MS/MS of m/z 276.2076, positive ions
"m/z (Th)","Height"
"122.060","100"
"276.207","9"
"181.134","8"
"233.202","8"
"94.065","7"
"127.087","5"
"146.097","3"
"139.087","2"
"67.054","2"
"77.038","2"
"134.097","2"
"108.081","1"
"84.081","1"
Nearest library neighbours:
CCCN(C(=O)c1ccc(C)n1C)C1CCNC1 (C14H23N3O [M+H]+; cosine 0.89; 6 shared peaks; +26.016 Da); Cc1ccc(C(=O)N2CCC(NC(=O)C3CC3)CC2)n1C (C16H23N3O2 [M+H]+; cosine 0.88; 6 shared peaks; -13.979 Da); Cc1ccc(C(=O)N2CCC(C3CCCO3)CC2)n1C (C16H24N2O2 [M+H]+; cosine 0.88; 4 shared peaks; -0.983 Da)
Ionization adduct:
[M+H]+
Monoisotopic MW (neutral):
275.1998
What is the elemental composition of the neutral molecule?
C16H25N3O
How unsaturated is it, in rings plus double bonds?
6
Functional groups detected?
amide, secondary amine, piperidine
SMILES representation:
Cc1ccc(C(=O)N2CCC(NCC3CC3)CC2)n1C
MS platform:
Bruker timsTOF Pro 2
CE:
20/40/60 eV combined
Collision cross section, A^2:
167.3
